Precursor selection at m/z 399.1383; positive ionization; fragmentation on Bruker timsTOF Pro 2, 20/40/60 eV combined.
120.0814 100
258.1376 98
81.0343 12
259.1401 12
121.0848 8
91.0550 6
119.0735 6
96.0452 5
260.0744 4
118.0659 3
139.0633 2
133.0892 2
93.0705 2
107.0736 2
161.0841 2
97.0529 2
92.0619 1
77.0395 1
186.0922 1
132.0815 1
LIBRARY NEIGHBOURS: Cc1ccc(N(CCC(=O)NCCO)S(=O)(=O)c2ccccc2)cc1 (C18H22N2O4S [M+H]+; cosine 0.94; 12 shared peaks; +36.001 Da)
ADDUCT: [M+H]+
FORMULA: C21H22N2O4S
FRAGMENTS: 258.1376 C15H18N2O2+; 120.0814 C8H10N+; 119.0735 C8H9N+; 91.0550 C7H7+; 81.0343 C5H5O+
SMILES: Cc1ccc(N(CCC(=O)NCc2ccco2)S(=O)(=O)c2ccccc2)cc1
